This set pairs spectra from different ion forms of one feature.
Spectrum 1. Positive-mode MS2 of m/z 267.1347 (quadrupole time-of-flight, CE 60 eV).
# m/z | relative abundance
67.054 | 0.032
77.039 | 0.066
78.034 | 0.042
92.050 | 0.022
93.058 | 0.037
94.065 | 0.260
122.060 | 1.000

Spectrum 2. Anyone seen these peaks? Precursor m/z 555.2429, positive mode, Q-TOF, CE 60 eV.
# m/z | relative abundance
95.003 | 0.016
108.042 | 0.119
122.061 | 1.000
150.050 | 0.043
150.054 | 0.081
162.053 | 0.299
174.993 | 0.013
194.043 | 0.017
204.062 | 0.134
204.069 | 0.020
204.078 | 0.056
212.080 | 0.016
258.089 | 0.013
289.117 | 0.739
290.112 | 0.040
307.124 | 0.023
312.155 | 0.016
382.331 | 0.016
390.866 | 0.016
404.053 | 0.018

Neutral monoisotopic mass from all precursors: 266.1274 from 267.1347 as [M+H]+, 266.1268 from 555.2429 as [2M+Na]+.
Which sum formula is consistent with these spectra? C13H18N2O4. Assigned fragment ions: from the [2M+Na]+ precursor, 289.117 C13H18N2NaO4+, 162.053 C7H9NNaO2+, 150.054 C8H8NO2+, 122.061 C7H8NO+, 108.042 C4H7NNaO+. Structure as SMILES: Cc1ccc(C(=O)N2CCOCC2CC(=O)O)n1C. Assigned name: 2-[4-(1,5-dimethyl-1H-pyrrole-2-carbonyl)morpholin-3-yl]acetic acid.
